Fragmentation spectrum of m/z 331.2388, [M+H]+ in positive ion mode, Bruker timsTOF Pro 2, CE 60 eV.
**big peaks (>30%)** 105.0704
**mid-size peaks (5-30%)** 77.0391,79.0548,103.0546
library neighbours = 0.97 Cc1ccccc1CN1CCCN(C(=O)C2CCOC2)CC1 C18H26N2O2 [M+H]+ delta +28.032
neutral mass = 330.2307
candidate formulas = C20H30N2O2 (+2.4 ppm), C18H35O3P (-2.6 ppm), C25H30 (-9.8 ppm); 14 CHNOPSFCl formulas within 10 ppm
formula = C20H30N2O2
diagnostic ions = 77.0391 = phenyl
smiles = Cc1ccccc1CN1CCCN(C(=O)CC(C)(O)C2CC2)CC1
name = 3-cyclopropyl-3-hydroxy-1-{4-[(2-methylphenyl)methyl]-1,4-diazepan-1-yl}butan-1-one
